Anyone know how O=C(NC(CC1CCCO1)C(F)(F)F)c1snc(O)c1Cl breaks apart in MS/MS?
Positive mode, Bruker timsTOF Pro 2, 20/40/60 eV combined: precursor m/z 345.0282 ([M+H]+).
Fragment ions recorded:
# large (>30%)
149.058 [C7H8F3+] / 161.942 / 327.019 [C11H11ClF3N2O2S+] / 345.028 [C11H13ClF3N2O3S+]
# medium (5-30%)
90.941 / 109.046 / 118.936 / 127.036 [C4H6F3O+] / 129.052 / 135.962 / 178.968 / 307.012
Ion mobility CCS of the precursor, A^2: 166.3
